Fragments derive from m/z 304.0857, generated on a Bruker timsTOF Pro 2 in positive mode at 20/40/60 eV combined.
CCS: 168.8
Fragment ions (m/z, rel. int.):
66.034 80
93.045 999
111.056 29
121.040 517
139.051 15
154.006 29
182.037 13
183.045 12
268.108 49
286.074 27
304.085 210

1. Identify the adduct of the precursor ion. [M+H]+
2. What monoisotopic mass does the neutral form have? 303.0775
3. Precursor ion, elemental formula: C15H15ClN3O2+
4. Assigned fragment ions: 121.040 C6H5N2O+, 93.045 C5H5N2+, 66.034 C4H4N+
5. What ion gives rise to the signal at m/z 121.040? C6H5N2O+
6. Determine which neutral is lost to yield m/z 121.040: C9H10ClNO
7. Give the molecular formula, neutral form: C15H14ClN3O2
8. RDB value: 10
9. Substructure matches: amide, benzene ring, aryl chloride
10. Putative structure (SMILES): Cc1cnc(C(=O)N2CC(C)Oc3c(Cl)cccc32)cn1
